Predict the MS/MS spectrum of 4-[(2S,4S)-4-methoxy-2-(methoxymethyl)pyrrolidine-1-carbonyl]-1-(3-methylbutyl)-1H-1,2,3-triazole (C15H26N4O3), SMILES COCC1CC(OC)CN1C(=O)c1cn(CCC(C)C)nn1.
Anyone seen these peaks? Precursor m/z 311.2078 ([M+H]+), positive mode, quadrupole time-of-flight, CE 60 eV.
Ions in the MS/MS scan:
m, 5 to 30%: 70.029 [C3H4NO+]; 114.092 [C6H12NO+]; 84.044 [C4H6NO+]; 77.039; 79.054 [C6H7+]; 98.060 [C5H8NO+]; 119.061 [C7H7N2+]. s, over 30%: 82.065 [C5H8N+]; 80.050 [C5H6N+]; 211.107; 94.066 [C6H8N+]; 68.049 [C4H6N+].
Ion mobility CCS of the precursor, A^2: 178.2
